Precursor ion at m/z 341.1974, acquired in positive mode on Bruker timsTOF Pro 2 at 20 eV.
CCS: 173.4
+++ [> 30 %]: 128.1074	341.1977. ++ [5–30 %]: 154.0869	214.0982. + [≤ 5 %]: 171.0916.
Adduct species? [M+H]+
Neutral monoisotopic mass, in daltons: 340.1899
Precursor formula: C19H25N4O2+
Fragmentation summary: 214.0982 C12H12N3O+, 154.0869 C8H12NO2+, 128.1074 C7H14NO+
What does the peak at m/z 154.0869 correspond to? C8H12NO2+
Proposed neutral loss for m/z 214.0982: C7H13NO
Neutral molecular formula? C19H24N4O2
RDB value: 10
Key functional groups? urea, benzene ring, pyrrolidine, pyrazole
Translate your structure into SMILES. O=C(NCCc1ccc(-n2cccn2)cc1)N1CCC2(CCOC2)C1
